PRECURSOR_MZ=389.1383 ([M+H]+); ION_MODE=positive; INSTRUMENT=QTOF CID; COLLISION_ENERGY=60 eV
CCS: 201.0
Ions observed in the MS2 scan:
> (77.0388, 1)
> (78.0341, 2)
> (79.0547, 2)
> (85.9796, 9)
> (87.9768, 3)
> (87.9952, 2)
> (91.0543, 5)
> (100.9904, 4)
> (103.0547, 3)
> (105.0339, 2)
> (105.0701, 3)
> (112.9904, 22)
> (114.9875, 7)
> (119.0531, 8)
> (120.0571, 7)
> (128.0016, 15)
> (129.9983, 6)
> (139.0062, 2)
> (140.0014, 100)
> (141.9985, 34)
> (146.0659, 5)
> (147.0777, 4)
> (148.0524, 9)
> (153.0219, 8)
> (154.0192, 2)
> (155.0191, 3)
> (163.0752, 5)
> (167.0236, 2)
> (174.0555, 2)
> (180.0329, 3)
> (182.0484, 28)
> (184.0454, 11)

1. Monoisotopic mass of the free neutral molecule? 388.1302
2. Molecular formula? C19H21ClN4O3
3. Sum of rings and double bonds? 11
4. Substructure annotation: ester; amide; methoxy; benzene ring; pyrrolidine; pyrimidine; aryl chloride
5. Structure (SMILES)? C(=O)(Nc1cc(C)c(C)c(C(=O)OC)c1)c1nc(N2CCCC2)ncc1Cl
